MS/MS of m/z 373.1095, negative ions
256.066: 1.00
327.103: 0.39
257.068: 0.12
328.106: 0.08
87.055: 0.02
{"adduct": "[M+HCOO]-", "candidate_formulas": "C14H18ClFN4O2 (+3.2 ppm), C12H14F2N6O3 (+5.3 ppm), C12H22F2N2O2S2 (+6.8 ppm); 66 CHNOPSFCl formulas within 10 ppm", "formula": "C14H18ClFN4O2", "fragments": "327.103 C14H17ClFN4O2-, 256.066 C11H12ClFN3O-", "neutral_losses": "CH2O2 (formic acid from the adduct) to 327.103", "groups": "amide; aniline nitrogen; urea; benzene ring; pyrrolidine; aryl fluoride; aryl chloride", "smiles": "NC(=O)CCNC(=O)NC1CCN(c2ccc(F)c(Cl)c2)C1", "instrument": "Bruker timsTOF Pro 2", "collision_energy": "20 eV", "ccs": "189.3"}
